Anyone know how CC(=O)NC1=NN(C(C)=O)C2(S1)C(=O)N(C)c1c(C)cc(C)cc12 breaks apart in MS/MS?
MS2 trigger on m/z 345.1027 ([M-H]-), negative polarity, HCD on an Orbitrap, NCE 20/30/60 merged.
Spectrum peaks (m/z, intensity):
mid-size peaks [5-30%]:
98.036 345.101
big peaks [above 30% of base peak]:
83.025 140.046
